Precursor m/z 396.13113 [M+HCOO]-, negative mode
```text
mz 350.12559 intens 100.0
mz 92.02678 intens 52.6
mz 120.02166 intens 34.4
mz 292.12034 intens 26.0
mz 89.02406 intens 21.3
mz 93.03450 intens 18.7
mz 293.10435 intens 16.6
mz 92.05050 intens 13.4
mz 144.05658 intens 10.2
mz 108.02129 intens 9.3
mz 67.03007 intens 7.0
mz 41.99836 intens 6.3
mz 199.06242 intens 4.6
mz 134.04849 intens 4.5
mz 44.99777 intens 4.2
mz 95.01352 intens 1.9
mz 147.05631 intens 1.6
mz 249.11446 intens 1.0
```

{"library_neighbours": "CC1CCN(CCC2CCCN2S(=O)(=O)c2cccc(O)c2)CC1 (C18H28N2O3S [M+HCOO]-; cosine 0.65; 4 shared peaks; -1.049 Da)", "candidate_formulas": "C18H17N5O3 (-0.6 ppm), C8H23F2N7O2S2 (+1.9 ppm), C12H22ClF4N3O2 (-2.1 ppm), C11H23ClN7O2P (-2.9 ppm), C13H26ClF3NO2P (-3.6 ppm); 31 CHNOPSFCl formulas within 5 ppm", "formula": "C18H17N5O3", "diagnostic_ions": "41.99836 = cyanate", "groups": "amide; benzene ring; pyridine; imidazole", "smiles": "NC(=O)COc1ccc(C(=O)NCc2ccnc(-n3ccnc3)c2)cc1", "instrument": "Orbitrap ID-X, MSn scans merged into one pseudo-MS2", "collision_energy": "merged NCE 15/20/40/60"}
